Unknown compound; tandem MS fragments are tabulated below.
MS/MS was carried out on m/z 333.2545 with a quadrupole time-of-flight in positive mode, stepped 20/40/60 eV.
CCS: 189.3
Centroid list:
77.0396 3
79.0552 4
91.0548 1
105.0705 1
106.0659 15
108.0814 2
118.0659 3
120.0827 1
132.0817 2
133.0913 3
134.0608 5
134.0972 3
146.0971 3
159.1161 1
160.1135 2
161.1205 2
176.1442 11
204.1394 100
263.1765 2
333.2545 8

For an [M+H]+ ion, the uncharged species has mass 333.2545 - 1.0073 = 332.2472 Da.
11 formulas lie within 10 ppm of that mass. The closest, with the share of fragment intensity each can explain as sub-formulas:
C20H32N2O2 +2.5 ppm, 93%
C15H33ClN6 +5.1 ppm, 66%
C13H29FN8O +7.2 ppm, 3%
C25H32 -9.6 ppm, 2%
Looks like C20H32N2O2 is the answer: fragments fit, +2.5 ppm, RDBE 6.
MS2 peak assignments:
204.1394 C13H18NO+, loss of C7H15NO
176.1442 C12H18N+, loss of C8H15NO2
134.0608 C8H8NO+, loss of C12H25NO
106.0659 C7H8N+, loss of C13H25NO2
79.0552 C6H7+, loss of C14H26N2O2
Correct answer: Cc1c(NC(C)C(C)C)cccc1C(=O)NC(C)C1CCCOC1 with formula C20H32N2O2
